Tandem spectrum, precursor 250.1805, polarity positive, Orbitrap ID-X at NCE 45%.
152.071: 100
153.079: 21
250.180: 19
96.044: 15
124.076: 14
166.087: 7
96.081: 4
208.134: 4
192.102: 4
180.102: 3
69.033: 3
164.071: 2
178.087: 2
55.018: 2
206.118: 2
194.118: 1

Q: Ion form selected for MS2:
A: [M+H]+
Q: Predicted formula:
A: C15H23NO2
Q: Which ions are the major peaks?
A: 153.079 C8H11NO2+; 152.071 C8H10NO2+; 96.044 C5H6NO+
Q: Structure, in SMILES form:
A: CCCCc1c(CC=C(C)C)[nH]c(O)c(C)c1=O
Q: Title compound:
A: 5-Butyl-4-hydroxy-3-methyl-6-(3-methylbut-2-enyl)-1H-pyridin-2-one
